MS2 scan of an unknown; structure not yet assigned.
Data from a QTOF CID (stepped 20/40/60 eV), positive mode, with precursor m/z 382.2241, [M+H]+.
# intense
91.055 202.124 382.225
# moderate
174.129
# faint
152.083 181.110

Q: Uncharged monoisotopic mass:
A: 381.2165
Q: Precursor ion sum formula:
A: C21H28N5O2+
Q: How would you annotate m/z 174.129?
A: C12H16N+
Q: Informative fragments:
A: 91.055 = benzyl/tropylium
Q: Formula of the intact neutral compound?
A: C21H27N5O2
Q: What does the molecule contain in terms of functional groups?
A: amide, phenol, tertiary amine, aniline nitrogen, benzene ring, piperidine, pyrrolidine
Q: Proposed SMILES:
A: Nc1nc(O)cc(C2CCN(C(=O)C3CCN(Cc4ccccc4)CC3)C2)n1
